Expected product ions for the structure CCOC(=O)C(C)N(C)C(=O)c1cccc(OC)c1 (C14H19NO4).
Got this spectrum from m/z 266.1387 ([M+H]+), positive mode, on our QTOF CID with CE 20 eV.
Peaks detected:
strong (>30%): 135.0445 [C8H7O2+]
medium (5-30%): 107.0494 [C7H7O+] 192.1023 [C11H14NO2+]
weak (<5%): 220.0977 [C12H14NO3+]
